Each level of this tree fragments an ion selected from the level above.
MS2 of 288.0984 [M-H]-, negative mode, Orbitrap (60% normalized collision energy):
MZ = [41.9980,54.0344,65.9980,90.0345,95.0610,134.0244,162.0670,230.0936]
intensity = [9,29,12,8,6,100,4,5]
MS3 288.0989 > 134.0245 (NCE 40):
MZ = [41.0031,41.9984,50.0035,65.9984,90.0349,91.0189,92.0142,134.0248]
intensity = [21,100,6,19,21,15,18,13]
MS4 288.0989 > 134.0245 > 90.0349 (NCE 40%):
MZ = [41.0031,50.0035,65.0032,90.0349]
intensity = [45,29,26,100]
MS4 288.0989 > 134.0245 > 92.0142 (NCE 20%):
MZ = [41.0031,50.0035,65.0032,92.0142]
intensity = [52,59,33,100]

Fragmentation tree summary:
C14H14N3O4- -(C7H10N2O2)-> C7H4NO2- -(CO2)-> C6H4N-
C14H14N3O4- -(C7H10N2O2)-> C7H4NO2- -(C2H2O)-> C5H2NO-
From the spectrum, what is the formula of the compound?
C14H15N3O4
Assigned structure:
Cc1cc(C(=O)Nc2cccc(OCC(=O)O)c2)n(C)n1
